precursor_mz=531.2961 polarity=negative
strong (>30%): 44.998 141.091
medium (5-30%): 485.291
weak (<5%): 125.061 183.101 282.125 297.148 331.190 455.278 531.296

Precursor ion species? [M+HCOO]-. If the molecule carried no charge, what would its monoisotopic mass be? 486.2981. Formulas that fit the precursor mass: C29H42O6 (-0.5 ppm), C21H44ClFN4O5 (-1.1 ppm), C20H36F2N10O2 (-2.4 ppm), C24H43ClF4N2O (-4.3 ppm); 58 CHNOPSFCl formulas within 5 ppm. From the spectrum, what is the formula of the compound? C29H42O6. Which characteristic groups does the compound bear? ester, ketone, alcohol, steroid-type tetracycle. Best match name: Hydrocortisone cypionate. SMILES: CC12CCC(=O)C=C1CCC1C2C(O)CC2(C)C1CCC2(O)C(=O)COC(=O)CCC1CCCC1. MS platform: Orbitrap ID-X. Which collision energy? stepped or merged NCE 15/20/60.
